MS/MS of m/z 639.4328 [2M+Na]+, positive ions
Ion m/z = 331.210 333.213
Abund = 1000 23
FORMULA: C16H28N4O2
RDBE: 5
INSTRUMENT: Bruker timsTOF Pro 2
COLLISION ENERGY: 40 eV
CCS: 272.2
